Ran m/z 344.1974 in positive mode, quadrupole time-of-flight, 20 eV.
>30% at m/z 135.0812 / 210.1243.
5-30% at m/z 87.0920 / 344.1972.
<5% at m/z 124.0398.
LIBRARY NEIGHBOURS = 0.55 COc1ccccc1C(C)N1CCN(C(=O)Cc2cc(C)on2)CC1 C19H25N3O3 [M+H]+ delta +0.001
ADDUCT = [M+H]+
NEUTRAL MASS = 343.1896
FORMULA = C19H25N3O3
FRAGMENTS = 210.1243 C10H16N3O2+; 135.0812 C9H11O+; 87.0920 C4H11N2+
GROUPS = amide, methoxy, tertiary amine, benzene ring, piperazine
NAME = 1-{4-[1-(3-methoxyphenyl)ethyl]piperazin-1-yl}-2-(5-methyl-1,2-oxazol-3-yl)ethan-1-one
SMILES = COc1cccc(C(C)N2CCN(C(=O)Cc3cc(C)on3)CC2)c1
